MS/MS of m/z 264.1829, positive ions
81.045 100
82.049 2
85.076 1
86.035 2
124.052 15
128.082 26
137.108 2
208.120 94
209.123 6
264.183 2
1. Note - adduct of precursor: [M+H]+
2. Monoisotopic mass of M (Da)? 263.1746
3. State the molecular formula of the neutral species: C13H21N5O
4. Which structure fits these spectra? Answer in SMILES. CC(C)c1noc(NCc2cnn(C(C)(C)C)c2)n1
5. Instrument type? Bruker timsTOF Pro 2
6. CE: 20/40/60 eV combined
7. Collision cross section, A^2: 168.7
